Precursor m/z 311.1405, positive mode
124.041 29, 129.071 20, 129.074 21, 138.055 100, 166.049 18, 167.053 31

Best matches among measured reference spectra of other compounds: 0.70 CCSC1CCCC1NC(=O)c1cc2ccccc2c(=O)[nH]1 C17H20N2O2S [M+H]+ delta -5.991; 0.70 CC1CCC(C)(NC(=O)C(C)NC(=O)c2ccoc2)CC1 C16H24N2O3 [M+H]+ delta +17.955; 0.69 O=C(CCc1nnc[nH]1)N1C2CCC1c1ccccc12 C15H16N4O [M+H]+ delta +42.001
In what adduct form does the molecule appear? [M+H-H2O]+
Possible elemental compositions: C11H20N8O2S (+2.4 ppm), C18H20N2O4 (+4.5 ppm), C9H19F3N8S (+9.9 ppm); 50 CHNOPSFCl formulas within 10 ppm
What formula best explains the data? C18H20N2O4
Product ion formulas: 138.055 C7H8NO2+, 129.071 C10H9+, 124.041 C6H6NO2+
Which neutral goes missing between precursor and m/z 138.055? C11H11NO
Which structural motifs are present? amide; alcohol; benzene ring; pyridine
Translate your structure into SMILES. Cc1cc(O)cc(=O)n1CC(=O)NC1c2ccccc2CCC1O
Instrument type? Bruker timsTOF Pro 2
Energy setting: 40 eV
CCS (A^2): 170.2
